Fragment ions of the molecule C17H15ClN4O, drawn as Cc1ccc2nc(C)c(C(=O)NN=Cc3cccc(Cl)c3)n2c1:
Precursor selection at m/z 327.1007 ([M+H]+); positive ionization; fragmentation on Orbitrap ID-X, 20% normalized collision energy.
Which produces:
{"msms": [[147.091, 15], [188.082, 3], [190.097, 4], [327.101, 100]]}
